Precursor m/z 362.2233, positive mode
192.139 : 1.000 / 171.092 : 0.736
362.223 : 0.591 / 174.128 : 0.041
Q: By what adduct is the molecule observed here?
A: [M+H]+
Q: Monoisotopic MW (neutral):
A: 361.2154
Q: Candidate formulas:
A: C23H27N3O (+1.7 ppm), C10H29F2N9OS (-6.5 ppm), C16H32N3O4P (+8.3 ppm); 27 CHNOPSFCl formulas within 10 ppm
Q: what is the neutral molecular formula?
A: C23H27N3O
Q: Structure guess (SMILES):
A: n1cc(CN2CCCC(CO)(c3ccccc3)C2)c(-c2cccc(C)c2)[nH]1
Q: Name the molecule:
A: (1-{[5-(3-methylphenyl)-1H-pyrazol-4-yl]methyl}-3-phenylpiperidin-3-yl)methanol
Q: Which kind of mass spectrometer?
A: Bruker timsTOF Pro 2
Q: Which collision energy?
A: 20 eV
Q: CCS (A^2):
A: 185.8
